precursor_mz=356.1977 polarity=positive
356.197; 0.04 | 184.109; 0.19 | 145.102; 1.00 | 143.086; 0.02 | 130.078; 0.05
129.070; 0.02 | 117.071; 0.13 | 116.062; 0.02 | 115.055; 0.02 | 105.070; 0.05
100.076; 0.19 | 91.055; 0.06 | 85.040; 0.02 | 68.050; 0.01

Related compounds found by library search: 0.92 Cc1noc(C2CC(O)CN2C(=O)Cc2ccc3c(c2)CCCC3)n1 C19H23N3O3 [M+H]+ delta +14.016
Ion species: [M+H]+
Enter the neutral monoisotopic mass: 355.1896
Formula: C20H25N3O3
Precursor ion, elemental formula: C20H26N3O3+
Top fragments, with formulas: 184.109 C8H14N3O2+, 145.102 C11H13+, 117.071 C9H9+, 100.076 C5H10NO+, 91.055 C7H7+
Characteristic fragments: 91.055 = benzyl/tropylium
Anyone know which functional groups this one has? amide, methoxy, benzene ring, pyrrolidine
Identify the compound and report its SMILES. COC1CC(c2nnc(C)o2)N(C(=O)C2(C)CCCc3ccccc32)C1
MS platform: Bruker timsTOF Pro 2
Energy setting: 20/40/60 eV combined
Collision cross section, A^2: 182.8
